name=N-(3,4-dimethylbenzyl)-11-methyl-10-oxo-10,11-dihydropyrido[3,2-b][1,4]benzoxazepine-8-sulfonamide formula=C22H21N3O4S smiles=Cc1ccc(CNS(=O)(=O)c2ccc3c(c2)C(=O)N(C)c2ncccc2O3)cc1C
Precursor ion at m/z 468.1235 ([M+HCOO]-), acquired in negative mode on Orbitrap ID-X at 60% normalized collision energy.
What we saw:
{"ions": {"63.9619": 42, "64.9698": 100, "147.0561": 56, "198.0664": 8, "199.0877": 6, "212.0594": 6, "225.0671": 75, "239.0703": 14, "269.0574": 4, "289.0292": 9, "304.0406": 4, "422.1209": 6}}
